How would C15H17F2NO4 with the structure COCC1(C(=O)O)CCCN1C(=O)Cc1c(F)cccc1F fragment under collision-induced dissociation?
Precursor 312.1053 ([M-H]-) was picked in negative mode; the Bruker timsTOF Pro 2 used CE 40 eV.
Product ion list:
(80.0507, 81) [C5H6N-] (82.0667, 250) [C5H8N-] (98.0604, 23) [C5H8NO-] (149.0287, 21) [C8H4FNO-] (150.0356, 48) [C8H5FNO-] (153.0163, 519) [C8H3F2O-] (158.0824, 1000) [C7H12NO3-] (216.0820, 21) [C13H11FNO-]
